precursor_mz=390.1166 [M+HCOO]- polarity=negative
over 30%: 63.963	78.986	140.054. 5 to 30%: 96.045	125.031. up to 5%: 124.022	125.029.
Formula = C14H23N3O3S2
Precursor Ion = C15H24N3O5S2-
Groups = sulfone; urea; thiazole
Smiles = CC(C)(C)c1csc(C(C)NC(=O)NC2CCS(=O)(=O)C2)n1
Instrument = Bruker timsTOF Pro 2
Collision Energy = 60 eV
Ccs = 200.2
